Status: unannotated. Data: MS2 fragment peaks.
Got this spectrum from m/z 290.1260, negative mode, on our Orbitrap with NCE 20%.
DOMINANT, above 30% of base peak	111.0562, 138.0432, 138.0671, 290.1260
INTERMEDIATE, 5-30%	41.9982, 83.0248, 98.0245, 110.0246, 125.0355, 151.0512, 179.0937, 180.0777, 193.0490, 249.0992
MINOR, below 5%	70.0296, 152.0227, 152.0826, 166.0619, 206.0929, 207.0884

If [M-H]- is correct, the neutral compound is 290.1260 + 1.0073 = 291.1333 Da.
Against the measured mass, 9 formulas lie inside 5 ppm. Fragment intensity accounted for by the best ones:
C13H17N5O3 +0.5 ppm, 100%
C8H18ClN9O +3.4 ppm, 54%
C10H18FN5O4 -3.5 ppm, 91%
C8H17F4N5O2 +4.9 ppm, 35%
Best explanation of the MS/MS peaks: C13H17N5O3 (+0.5 ppm, RDBE 8).
Reading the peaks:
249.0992 C11H13N4O3-, loss of acetonitrile (C2H3N)
138.0671 C6H8N3O-, loss of C7H8N2O2
125.0355 C5H5N2O2-, loss of C8H11N3O
111.0562 C5H7N2O-, loss of C8H9N3O2
41.9982 CNO-, loss of C12H16N4O2; cyanate
Likely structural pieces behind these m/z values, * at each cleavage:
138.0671 *n1nc2n(c1=O)CCCC2
111.0562 *Nc1c(C)noc1C
What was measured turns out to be Cc1noc(C)c1NC(=O)Cn1nc2n(c1=O)CCCC2, i.e. C13H17N5O3.
